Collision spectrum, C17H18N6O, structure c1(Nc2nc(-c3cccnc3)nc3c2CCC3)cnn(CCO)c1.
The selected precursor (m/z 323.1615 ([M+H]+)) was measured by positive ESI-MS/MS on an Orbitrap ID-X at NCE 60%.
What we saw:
|| peak_mz || int [%] || Ion ||
|| 291.136 || 37 || C16H15N6+ ||
|| 279.135 || 53 || C15H15N6+ ||
|| 262.109 || 23 || C15H12N5+ ||
|| 252.124 || 33 ||  ||
|| 225.114 || 93 ||  ||
|| 223.098 || 23 ||  ||
|| 219.124 || 41 ||  ||
|| 213.114 || 51 || C12H13N4+ ||
|| 211.098 || 28 || C12H11N4+ ||
|| 196.087 || 100 || C12H10N3+ ||
|| 175.098 || 85 ||  ||
|| 148.087 || 27 ||  ||
|| 121.076 || 49 || C7H9N2+ ||
|| 107.060 || 29 ||  ||
|| 105.044 || 81 ||  ||
|| 94.040 || 24 || C4H4N3+ ||
|| 82.065 || 88 ||  ||
|| 80.049 || 31 || C5H6N+ ||
|| 65.038 || 22 ||  ||
